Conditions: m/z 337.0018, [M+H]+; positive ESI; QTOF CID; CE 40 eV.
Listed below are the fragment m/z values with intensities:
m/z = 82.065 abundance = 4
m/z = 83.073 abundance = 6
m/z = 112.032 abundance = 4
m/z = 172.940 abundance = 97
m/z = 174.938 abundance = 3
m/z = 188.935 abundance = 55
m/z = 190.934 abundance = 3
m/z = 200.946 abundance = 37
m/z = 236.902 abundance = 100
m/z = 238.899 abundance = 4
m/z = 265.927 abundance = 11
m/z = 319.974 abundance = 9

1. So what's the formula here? C11H14BrFN2O2S
2. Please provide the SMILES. NCC1CCN(S(=O)(=O)c2ccc(F)cc2Br)C1
